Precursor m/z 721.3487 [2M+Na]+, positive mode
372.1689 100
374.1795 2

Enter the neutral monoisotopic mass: 349.1790. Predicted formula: C21H23N3O2. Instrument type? Bruker timsTOF Pro 2. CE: 40 eV. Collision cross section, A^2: 253.4.
